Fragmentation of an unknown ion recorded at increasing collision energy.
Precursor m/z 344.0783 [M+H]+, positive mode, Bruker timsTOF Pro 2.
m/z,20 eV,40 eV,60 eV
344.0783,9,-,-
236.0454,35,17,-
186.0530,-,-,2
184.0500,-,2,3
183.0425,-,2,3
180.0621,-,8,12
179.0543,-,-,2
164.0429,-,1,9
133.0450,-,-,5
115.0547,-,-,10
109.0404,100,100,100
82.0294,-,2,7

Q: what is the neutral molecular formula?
C15H13ClF3N3O
Name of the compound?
N-{1-[2-chloro-5-(trifluoromethyl)phenyl]cyclopropyl}-5-methyl-1H-pyrazole-4-carboxamide
Propose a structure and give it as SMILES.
c1(C)[nH]ncc1C(=O)NC1(c2cc(C(F)(F)F)ccc2Cl)CC1
